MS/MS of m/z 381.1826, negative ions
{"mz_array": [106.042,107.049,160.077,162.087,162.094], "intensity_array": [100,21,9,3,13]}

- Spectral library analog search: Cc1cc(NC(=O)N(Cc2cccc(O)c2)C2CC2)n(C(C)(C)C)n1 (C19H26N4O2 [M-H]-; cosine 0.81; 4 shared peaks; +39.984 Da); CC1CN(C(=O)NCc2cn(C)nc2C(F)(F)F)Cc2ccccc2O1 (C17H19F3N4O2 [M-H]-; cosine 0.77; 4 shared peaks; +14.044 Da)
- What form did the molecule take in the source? [M+HCOO]-
- Computed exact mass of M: 336.1849
- Candidate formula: C18H25FN2O3
- In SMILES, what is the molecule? CC1CN(C(=O)NCC2(CF)CCOCC2)Cc2ccccc2O1
- Which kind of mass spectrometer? Bruker timsTOF Pro 2
- Collision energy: 60 eV
- Collision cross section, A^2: 188.2
